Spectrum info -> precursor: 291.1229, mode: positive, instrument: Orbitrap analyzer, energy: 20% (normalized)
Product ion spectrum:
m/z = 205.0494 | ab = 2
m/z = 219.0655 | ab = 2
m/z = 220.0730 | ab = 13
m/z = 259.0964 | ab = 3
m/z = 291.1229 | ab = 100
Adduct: [M+H]+
Neutral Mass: 290.1154
Precursor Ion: C16H19O5+
Fragments: 220.0730 C12H12O4+
Formula: C16H18O5
Name: (-)-Toddanol
Smiles: C=C(C)C(O)Cc1c(OC)cc2oc(=O)ccc2c1OC
Main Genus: Toddalia
